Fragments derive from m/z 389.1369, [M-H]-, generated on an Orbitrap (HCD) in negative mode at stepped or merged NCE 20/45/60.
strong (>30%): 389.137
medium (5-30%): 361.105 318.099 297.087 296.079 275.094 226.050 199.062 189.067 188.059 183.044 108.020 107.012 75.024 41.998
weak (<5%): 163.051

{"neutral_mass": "390.1440", "fragments": "297.087 C14H11N5O3-, 296.079 C14H10N5O3-, 189.067 C10H9N2O2-, 75.024 C6H3-, 41.998 CNO-", "formula": "C20H18N6O3", "smiles": "CCn1c(=O)[nH]c2cc(C(=O)Nc3cnn(Cc4cccnc4)c3)ccc2c1=O"}
